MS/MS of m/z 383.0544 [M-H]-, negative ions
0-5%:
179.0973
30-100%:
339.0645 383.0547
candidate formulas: C16H17FN2O4S2 (+0.8 ppm), C18H15F3O4S (-6.9 ppm), C13H21ClN2O5S2 (+9.5 ppm); 207 CHNOPSFCl formulas within 10 ppm
formula: C16H17FN2O4S2
smiles: Cc1sc(C(=O)O)cc1S(=O)(=O)Nc1cc(F)cc(N2CCCC2)c1
name: 4-{[3-fluoro-5-(pyrrolidin-1-yl)phenyl]sulfamoyl}-5-methylthiophene-2-carboxylic acid
instrument: Bruker timsTOF Pro 2
collision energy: 20 eV
ccs: 184.5
